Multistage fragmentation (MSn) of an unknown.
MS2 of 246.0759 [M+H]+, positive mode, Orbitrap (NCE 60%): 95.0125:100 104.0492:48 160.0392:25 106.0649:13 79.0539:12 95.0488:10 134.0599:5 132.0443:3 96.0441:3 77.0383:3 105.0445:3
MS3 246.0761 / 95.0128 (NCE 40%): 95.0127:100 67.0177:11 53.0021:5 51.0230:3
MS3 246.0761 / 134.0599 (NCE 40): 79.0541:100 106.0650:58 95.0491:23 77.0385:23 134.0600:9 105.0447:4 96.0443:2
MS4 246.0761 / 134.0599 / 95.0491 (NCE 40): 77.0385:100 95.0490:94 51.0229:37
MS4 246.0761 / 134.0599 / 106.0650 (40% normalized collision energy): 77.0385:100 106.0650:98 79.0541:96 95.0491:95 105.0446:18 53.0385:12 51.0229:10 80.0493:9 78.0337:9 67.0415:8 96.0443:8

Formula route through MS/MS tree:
C13H12NO4+, minus C8H9NO2 gives C5H3O2+
C13H12NO4+, minus C5H4O3 gives C8H8NO+, minus C2HN gives C6H7O+
C13H12NO4+, minus C5H4O3 gives C8H8NO+, minus CO gives C7H8N+
1. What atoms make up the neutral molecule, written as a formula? C13H11NO4
2. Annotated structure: c1(C(=O)Nc2c(C)cccc2C(=O)O)ccco1
3. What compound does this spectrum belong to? 2-(furan-2-amido)-3-methylbenzoic acid
